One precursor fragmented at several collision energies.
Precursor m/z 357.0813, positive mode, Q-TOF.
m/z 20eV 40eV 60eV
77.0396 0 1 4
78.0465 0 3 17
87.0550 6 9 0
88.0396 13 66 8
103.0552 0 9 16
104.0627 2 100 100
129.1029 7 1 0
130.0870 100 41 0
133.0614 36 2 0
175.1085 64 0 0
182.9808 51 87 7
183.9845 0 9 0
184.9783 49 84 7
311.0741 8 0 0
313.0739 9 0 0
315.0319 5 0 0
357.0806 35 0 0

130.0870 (C6H12NO2+) rules the low-energy spectrum, and 104.0627 (C8H8+) rules the high-energy one.
ADDUCT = [M+H]+
FRAGMENTS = 182.9808 C8H8Br+, 175.1085 C7H15N2O3+, 133.0614 C4H9N2O3+, 130.0870 C6H12NO2+, 104.0627 C8H8+, 103.0552 C8H7+, 88.0396 C3H6NO2+, 78.0465 C6H6+
FORMULA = C15H21BrN2O3
SMILES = CC(C)N(CC(=O)O)CC(=O)NC(C)c1ccc(Br)cc1
